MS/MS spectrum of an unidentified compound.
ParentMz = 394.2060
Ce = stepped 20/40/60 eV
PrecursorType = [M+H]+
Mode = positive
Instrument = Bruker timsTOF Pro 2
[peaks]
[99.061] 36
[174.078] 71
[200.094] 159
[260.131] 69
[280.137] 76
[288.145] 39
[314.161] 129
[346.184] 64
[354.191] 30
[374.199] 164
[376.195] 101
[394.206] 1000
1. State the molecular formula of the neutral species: C19H25F2N5O2
2. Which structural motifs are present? alcohol, aniline nitrogen, piperidine, imidazole, pyrimidine
3. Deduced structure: OC1(Cn2cnc3c(N4C5CCCC4CC(F)(F)C5)ncnc32)CCOCC1
